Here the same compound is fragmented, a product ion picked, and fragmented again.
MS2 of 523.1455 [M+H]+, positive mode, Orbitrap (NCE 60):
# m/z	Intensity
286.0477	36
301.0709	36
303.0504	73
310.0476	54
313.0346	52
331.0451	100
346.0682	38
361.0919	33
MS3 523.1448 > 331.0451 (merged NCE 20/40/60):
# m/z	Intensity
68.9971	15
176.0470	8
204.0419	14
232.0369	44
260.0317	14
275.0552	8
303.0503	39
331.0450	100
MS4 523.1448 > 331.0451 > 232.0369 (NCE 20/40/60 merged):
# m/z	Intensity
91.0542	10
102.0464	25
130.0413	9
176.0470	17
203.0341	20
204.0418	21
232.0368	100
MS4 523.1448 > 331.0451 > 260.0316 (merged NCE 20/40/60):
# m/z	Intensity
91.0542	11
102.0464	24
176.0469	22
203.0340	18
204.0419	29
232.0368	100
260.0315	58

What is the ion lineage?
C24H27O13+ -(C8H16O5)-> C16H11O8+ -(C4H3O3)-> C12H8O5+
C24H27O13+ -(C8H16O5)-> C16H11O8+ -(C3H3O2)-> C13H8O6+
Formula:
C24H26O13
Compound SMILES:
c1(OC2OC(CO)C(O)C(O)C2O)cc2occ(-c3cc(O)c(OC)cc3OC)c(=O)c2c(O)c1OC
